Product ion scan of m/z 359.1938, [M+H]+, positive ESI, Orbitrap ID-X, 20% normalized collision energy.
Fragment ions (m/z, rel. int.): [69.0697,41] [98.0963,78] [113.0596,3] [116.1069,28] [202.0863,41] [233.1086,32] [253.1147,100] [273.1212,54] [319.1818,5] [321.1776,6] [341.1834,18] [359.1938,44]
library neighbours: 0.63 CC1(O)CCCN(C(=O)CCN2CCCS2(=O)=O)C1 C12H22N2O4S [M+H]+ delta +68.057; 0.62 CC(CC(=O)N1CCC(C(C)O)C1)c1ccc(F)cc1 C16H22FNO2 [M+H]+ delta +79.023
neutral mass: 358.1868
candidate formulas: C12H27FN4O7 (+0.4 ppm), C18H25F3N2O2 (-0.8 ppm), C14H27N6O3P (-4.8 ppm); 23 CHNOPSFCl formulas within 5 ppm
formula: C18H25F3N2O2
precursor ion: C18H26F3N2O2+
fragments: 273.1212 C13H16F3N2O+; 253.1147 C13H15F2N2O+; 233.1086 C13H14FN2O+; 98.0963 C6H12N+; 69.0697 C5H9+
smiles: C(C)(CCNC(=O)N1CC(C(C)(C)O)C1)c1cccc(C(F)(F)F)c1
